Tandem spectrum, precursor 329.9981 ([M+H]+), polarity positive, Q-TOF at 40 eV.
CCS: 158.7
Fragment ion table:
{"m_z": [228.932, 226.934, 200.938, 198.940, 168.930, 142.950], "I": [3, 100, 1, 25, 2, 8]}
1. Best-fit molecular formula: C12H12BrNO5
2. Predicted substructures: carboxylic acid; amide; benzene ring; aryl bromide
3. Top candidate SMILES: CN(CCC(=O)O)C(=O)c1cc2c(cc1Br)OCO2
